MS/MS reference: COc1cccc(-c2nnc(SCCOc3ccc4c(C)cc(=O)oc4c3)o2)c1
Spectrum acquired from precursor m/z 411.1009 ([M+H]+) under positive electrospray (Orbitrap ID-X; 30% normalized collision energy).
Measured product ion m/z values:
411.1017 , 20 [C21H19N2O5S+] | 235.0537 , 999 [C11H11N2O2S+] | 203.0704 , 173 [C12H11O3+] | 175.0504 , 231 [C9H7N2O2+] | 135.0441 , 22 [C8H7O2+]
133.0523 , 21 | 102.0008 , 23
